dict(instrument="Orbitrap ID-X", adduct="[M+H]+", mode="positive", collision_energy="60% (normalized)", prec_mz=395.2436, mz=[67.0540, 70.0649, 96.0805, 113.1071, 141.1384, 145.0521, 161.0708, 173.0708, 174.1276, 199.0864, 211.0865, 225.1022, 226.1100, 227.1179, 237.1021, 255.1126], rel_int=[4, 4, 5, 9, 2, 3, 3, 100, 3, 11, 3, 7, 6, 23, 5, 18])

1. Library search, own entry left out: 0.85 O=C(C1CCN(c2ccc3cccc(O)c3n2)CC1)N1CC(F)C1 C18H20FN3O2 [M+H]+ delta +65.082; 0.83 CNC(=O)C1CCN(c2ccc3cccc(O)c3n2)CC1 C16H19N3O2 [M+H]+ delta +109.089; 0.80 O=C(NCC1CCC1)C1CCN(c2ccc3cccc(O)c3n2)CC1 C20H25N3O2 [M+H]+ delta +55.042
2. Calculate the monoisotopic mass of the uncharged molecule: 394.2369
3. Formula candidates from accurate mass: C13H28F2N10O2 (-0.4 ppm), C23H30N4O2 (-1.4 ppm), C20H39FO2S2 (-3.1 ppm); 24 CHNOPSFCl formulas within 5 ppm
4. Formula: C23H30N4O2
5. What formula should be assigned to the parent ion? C23H31N4O2+
6. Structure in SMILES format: O=C(C1CCN(c2ccc3cccc(O)c3n2)CC1)N1CCC(N2CCCC2)C1
